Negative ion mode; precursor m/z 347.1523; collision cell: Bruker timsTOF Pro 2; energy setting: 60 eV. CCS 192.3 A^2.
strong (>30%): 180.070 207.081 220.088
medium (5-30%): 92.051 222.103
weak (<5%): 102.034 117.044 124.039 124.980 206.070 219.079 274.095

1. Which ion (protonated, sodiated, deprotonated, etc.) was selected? [M-H]-
2. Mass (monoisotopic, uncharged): 348.1586
3. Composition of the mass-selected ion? C20H19N4O2-
4. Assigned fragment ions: 222.103 C14H12N3-; 220.088 C14H10N3-; 206.070 C13H8N3-; 180.070 C12H8N2-; 92.051 C6H6N-
5. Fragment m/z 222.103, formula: C14H12N3-
6. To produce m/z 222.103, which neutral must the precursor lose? C6H7NO2
7. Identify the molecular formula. C20H20N4O2
8. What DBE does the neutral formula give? 13
9. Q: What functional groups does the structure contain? amide; lactam; benzene ring; imidazole
10. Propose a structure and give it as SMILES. c1(-c2cccc(NC(=O)C3CCNC(=O)C3)c2)nc2ccccc2n1C
11. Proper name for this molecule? N-[3-(1-methyl-1H-1,3-benzodiazol-2-yl)phenyl]-2-oxopiperidine-4-carboxamide
